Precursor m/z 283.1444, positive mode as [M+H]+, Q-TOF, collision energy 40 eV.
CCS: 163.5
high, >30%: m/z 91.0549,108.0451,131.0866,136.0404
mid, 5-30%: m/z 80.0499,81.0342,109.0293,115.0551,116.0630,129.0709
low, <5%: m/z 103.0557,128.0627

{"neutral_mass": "282.1368", "diagnostic_ions": "91.0549 = benzyl/tropylium", "formula": "C17H18N2O2", "smiles": "O=C(NCC1CC1c1ccccc1)c1ocnc1C1CC1"}
